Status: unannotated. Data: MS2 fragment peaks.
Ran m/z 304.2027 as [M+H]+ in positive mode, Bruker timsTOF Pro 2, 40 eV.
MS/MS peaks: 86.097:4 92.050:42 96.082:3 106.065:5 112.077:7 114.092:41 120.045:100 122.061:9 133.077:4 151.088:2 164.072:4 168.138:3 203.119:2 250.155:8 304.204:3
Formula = C17H25N3O2
Rdbe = 7
Smiles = Cc1ccc(C(=O)N(CC2CC2)CC2CN(C)CCO2)cn1
